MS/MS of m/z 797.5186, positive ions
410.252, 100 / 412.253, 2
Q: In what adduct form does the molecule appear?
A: [2M+Na]+
Q: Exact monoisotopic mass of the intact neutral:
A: 387.2634
Q: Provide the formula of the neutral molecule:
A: C21H33N5O2
Q: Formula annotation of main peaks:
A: 410.252 C21H33N5NaO2+
Q: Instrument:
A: Bruker timsTOF Pro 2
Q: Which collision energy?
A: stepped 20/40/60 eV
